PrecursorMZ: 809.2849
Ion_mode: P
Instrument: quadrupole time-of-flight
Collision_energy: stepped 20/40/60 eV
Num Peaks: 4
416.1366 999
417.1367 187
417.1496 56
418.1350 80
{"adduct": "[2M+Na]+", "formula": "C17H23N5O4S"}
